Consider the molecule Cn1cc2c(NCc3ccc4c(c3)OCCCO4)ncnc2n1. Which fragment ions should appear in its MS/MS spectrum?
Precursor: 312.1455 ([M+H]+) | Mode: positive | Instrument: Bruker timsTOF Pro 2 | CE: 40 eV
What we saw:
77.0396 30 C6H5+
79.0552 29 C6H7+
91.0550 30 C7H7+
107.0500 76 C7H7O+
115.0556 27 C9H7+
117.0707 87 C9H9+
123.0450 123 C7H7O2+
135.0448 785 C8H7O2+
135.0814 71 C9H11O+
163.0762 999 C10H11O2+
CCS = 175.1
